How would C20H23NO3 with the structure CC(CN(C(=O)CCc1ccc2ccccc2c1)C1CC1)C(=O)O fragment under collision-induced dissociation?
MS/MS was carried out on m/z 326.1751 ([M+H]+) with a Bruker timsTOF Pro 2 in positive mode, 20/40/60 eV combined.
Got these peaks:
70.0663; I=20
98.0971; I=4
115.0549; I=13
126.0921; I=27
141.0706; I=100
144.1027; I=68
153.0706; I=4
154.0776; I=2
155.0863; I=16
183.0815; I=18
252.1391; I=2
308.1654; I=27
326.1760; I=4
CCS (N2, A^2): 170.2
